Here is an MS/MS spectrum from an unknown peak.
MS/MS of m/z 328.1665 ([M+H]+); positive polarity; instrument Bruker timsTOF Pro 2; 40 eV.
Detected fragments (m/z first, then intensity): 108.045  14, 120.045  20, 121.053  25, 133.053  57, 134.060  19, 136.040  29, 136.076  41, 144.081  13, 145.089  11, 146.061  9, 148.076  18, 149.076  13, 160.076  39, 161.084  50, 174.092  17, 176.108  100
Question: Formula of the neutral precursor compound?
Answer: C18H21N3O3
Question: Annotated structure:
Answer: COc1ccccc1N1CCC(NC(=O)c2ccn(C)c(=O)c2)C1
